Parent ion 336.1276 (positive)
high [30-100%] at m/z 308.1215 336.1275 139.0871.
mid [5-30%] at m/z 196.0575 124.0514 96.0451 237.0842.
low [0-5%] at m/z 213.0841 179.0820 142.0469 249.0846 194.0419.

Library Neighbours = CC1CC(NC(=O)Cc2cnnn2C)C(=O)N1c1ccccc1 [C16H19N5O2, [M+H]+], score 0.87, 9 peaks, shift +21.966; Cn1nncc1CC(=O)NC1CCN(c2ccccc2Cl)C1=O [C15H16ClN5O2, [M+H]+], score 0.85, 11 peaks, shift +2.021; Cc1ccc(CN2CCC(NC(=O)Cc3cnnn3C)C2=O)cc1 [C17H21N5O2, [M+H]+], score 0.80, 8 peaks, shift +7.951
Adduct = [M+H]+
Candidate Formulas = C18H17N5S (-0.4 ppm), C15H15F2N5O2 (+2.8 ppm), C20H18ClN3 (+4.2 ppm), C8H20F3N7S2 (+8.8 ppm); 58 CHNOPSFCl formulas within 10 ppm
Formula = C15H15F2N5O2
Smiles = c1(N2CCC(NC(=O)Cc3cnnn3C)C2=O)c(F)cccc1F
Instrument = Bruker timsTOF Pro 2
Collision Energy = 20 eV
Ccs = 176.9
